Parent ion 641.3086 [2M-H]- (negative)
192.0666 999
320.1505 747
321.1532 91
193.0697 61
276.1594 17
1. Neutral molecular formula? C17H23NO5
2. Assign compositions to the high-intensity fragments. 320.1505 C17H22NO5-, 192.0666 C10H10NO3-
3. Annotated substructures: carboxylic acid; amide; benzene ring
4. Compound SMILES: CC(C)C(C)(CC(=O)O)NC(=O)c1ccc2c(c1)OCCCO2
5. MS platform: Bruker timsTOF Pro 2
6. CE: 60 eV
7. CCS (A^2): 242.9
